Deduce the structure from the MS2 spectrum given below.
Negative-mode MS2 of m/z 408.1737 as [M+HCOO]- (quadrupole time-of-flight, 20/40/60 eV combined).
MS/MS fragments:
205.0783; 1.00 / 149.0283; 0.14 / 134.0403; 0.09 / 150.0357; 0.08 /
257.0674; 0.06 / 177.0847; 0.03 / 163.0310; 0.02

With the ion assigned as [M+HCOO]-, the free molecule has mass 408.1737 - 44.9982 = 363.1755.
Of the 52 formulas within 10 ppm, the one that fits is C19H23F2N3O2 (-0.9 ppm, RDBE 9).
Fragment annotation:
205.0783 C11H10FN2O-, loss of C9H14FNO3
150.0357 C8H5FNO-, loss of C12H19FN2O3
149.0283 C8H4FNO-, loss of C12H20FN2O3
134.0403 C8H5FN-, loss of C12H19FN2O4
This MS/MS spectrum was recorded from CCc1noc(CC)c1CNC(=O)N(Cc1ccc(F)cc1F)C1CC1, which has the formula C19H23F2N3O2.
